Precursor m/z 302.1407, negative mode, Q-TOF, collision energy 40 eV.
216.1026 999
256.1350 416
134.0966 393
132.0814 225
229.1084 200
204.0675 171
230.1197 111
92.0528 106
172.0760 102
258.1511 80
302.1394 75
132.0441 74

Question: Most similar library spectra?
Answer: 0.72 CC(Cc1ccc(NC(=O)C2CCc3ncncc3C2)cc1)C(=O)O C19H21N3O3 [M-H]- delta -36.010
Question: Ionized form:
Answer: [M-H]-
Question: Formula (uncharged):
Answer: C17H21NO4
Question: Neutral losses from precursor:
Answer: CH2O2 (formic acid (or H2O + CO)) to 256.1350
Question: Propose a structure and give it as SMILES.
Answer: CC(Cc1ccc(NC(=O)C2CC3CCC2O3)cc1)C(=O)O
